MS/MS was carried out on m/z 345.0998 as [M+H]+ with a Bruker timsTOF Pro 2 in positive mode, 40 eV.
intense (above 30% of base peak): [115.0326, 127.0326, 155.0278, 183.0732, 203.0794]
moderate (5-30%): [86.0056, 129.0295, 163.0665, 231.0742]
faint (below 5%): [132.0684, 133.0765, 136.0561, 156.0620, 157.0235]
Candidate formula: C14H15F3N4OS
What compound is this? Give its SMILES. CN(C(=O)Cn1nc(C(F)(F)F)c2c1CCCC2)c1nccs1
